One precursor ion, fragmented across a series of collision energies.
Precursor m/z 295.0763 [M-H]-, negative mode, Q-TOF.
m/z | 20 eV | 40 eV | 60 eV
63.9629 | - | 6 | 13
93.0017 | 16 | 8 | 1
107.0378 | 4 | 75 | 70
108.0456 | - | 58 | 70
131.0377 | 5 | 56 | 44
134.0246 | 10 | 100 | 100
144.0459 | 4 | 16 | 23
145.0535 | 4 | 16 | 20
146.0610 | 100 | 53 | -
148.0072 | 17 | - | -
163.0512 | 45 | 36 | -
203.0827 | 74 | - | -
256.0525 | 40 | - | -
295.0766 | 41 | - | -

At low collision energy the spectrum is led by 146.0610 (C9H8NO-); at high energy, 134.0246 (C7H4NO2-) takes over.
- Note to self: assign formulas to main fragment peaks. 256.0525 C10H12N2O4S-, 203.0827 C11H11N2O2-, 163.0512 C8H7N2O2-, 148.0072 C4H6NO3S-, 146.0610 C9H8NO-, 145.0535 C9H7NO-, 144.0459 C9H6NO-, 134.0246 C7H4NO2-
- Elemental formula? C13H16N2O4S
- Inferred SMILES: C#CCOc1cccc(NC(=O)CNS(=O)(=O)CC)c1
